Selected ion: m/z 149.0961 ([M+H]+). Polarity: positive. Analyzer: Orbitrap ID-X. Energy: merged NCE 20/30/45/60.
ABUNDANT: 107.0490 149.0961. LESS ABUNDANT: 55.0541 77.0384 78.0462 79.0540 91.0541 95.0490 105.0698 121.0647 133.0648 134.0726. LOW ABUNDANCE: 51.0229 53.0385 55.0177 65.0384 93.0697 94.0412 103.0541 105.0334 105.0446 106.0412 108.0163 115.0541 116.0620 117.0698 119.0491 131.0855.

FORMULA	C10H12O
SMILES	CC(C)c1cccc(=O)cc1
NAME	Nezukone
